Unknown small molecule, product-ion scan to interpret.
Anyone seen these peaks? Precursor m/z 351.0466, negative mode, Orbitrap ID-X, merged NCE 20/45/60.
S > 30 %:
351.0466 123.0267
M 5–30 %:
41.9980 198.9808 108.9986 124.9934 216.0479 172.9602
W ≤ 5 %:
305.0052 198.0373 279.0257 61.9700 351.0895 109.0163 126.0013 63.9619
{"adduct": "[M-H]-", "formula": "C15H16N2O4S2", "smiles": "CCOC(=O)NS(=O)(=O)c1cnccc1Sc1cccc(C)c1"}
